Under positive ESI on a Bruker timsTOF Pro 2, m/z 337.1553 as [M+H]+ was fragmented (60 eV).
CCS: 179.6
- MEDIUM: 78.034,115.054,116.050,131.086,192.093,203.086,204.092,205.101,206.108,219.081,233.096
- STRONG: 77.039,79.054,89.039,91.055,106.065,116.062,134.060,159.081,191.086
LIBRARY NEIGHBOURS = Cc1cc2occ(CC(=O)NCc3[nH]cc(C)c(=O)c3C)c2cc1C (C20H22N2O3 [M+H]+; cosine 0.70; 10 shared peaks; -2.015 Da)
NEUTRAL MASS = 336.1474
FORMULA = C20H20N2O3
DIAGNOSTIC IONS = 91.055 = benzyl/tropylium, 77.039 = phenyl
SMILES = Cc1ccc2c(CC(=O)NCc3cccc(C(N)=O)c3)coc2c1C
